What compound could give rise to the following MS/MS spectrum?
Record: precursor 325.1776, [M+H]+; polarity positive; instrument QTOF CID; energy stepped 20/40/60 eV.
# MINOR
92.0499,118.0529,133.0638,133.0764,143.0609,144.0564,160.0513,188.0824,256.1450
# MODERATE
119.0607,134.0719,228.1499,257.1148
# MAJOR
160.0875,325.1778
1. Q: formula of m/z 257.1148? C12H13N6O+
2. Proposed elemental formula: C17H20N6O
3. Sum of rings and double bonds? 11
4. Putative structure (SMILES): c1ncnn1C(C)C(=O)Nc1nc2ccccc2n1C1CCCC1
5. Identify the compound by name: N-(1-cyclopentyl-1H-1,3-benzodiazol-2-yl)-2-(1H-1,2,4-triazol-1-yl)propanamide
